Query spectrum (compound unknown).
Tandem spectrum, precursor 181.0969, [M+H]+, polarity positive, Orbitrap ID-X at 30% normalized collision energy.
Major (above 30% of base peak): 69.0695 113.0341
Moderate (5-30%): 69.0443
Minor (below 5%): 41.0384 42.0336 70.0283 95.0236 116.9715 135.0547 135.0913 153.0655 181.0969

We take [M+H]+, so the intact neutral weighs 181.0969 - 1.0073 = 180.0896 Da.
Formula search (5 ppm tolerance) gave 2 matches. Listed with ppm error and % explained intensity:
C9H12N2O2 -1.4 ppm, 99%
C4H13ClN6 +3.3 ppm, 6%
m/z 113.0341: C4H5N2O2+ (C9H12N2O2); unassigned (C4H13ClN6).
C9H12N2O2 accounts for the largest share of fragment intensity and is selected (-1.4 ppm, RDBE 5).
Fragment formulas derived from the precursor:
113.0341 C4H5N2O2+, loss of C5H8
95.0236 C4H3N2O+, loss of C5H10O
69.0695 C5H9+, loss of C4H4N2O2
69.0443 C3H5N2+, loss of C6H8O2
41.0384 C3H5+, loss of C6H8N2O2
Structure: O=C(O)c1cnn(C2CCCC2)c1 (C9H12N2O2).
